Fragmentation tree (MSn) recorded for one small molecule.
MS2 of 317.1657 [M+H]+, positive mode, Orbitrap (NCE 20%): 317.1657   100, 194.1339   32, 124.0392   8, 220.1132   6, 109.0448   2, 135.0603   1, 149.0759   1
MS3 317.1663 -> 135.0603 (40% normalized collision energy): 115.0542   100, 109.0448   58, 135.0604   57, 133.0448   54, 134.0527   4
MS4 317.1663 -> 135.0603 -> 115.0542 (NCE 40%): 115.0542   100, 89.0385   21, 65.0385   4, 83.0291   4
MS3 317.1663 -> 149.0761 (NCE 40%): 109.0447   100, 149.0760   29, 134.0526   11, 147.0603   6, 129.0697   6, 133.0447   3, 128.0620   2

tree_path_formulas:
C18H22FN2O2+ -(C9H14N2O2)-> C9H8F+ -(FH)-> C9H7+
C18H22FN2O2+ -(C8H12N2O2)-> C10H10F+
Based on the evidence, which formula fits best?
C18H21FN2O2
Propose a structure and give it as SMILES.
Cc1cc(CC(=O)N2CCCC(c3ccc(F)cc3)CC2)no1
